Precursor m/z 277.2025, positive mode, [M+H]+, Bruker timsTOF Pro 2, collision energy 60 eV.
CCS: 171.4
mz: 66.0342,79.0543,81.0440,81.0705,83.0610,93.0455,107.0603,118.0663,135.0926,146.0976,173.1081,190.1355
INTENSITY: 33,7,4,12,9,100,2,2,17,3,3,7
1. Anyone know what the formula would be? C15H24N4O
2. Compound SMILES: C(=O)(NCCC)C1(NCc2cncnc2)CCCCC1
